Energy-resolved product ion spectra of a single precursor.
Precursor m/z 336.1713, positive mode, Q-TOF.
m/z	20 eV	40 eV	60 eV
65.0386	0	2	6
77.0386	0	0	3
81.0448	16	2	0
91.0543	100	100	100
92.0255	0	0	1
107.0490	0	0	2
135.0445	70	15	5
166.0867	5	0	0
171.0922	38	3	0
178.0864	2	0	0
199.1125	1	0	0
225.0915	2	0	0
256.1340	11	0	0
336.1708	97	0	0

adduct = [M+H]+
formula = C20H21N3O2
smiles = COc1ccc(C(=O)N(C)Cc2cnn(Cc3ccccc3)c2)cc1
name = N-[(1-benzyl-1H-pyrazol-4-yl)methyl]-4-methoxy-N-methylbenzamide
